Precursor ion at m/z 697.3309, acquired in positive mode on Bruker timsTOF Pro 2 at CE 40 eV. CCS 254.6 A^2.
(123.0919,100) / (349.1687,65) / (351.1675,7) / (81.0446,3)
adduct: [2M+H]+
formula: C17H24N4O2S
fragments: 123.0919 C7H11N2+, 81.0446 C4H5N2+
smiles: Cc1c(NCc2nccn2C(C)C)cccc1S(=O)(=O)NC1CC1
